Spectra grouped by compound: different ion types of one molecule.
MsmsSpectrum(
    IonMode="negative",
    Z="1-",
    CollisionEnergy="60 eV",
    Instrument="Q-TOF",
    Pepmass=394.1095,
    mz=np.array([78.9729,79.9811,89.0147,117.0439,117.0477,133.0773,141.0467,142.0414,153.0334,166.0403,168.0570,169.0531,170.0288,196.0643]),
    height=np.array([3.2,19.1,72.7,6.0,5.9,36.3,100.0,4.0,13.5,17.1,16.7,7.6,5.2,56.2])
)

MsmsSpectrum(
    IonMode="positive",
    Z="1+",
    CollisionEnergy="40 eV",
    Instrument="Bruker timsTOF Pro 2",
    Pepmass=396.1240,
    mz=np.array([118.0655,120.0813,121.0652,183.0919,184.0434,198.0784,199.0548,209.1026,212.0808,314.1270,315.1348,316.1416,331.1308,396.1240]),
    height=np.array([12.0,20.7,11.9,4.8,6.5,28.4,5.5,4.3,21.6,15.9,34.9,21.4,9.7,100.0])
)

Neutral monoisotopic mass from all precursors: 395.1168 from 394.1095 as [M-H]-, 395.1167 from 396.1240 as [M+H]+.
- Determine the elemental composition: C18H17N7O2S
- For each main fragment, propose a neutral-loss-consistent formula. from the [M-H]- precursor, 196.0643 C10H6N5-; 170.0288 C7H8NO2S-; 79.9811 H2NO2S-; 78.9729 HNO2S-
- Top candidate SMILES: c1(-c2ccccn2)nnc2ccc(NCc3ccc(S(N)(=O)=O)c(C)c3)nn12
- So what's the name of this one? 2-methyl-4-({[3-(pyridin-2-yl)-[1,2,4]triazolo[4,3-b]pyridazin-6-yl]amino}methyl)benzene-1-sulfonamide
